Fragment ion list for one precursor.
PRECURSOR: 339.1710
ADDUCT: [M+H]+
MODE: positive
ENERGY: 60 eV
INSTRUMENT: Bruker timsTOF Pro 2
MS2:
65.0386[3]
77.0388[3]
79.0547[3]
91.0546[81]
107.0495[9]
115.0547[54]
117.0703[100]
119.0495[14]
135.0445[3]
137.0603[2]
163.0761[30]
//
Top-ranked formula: C20H22N2O3
Annotated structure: O=C(NCCc1ccc2c(c1)OCCO2)NC1CCc2ccccc21
